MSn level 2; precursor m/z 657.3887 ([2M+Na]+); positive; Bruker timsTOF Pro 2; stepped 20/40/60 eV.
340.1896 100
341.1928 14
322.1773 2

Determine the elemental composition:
C19H27NO3
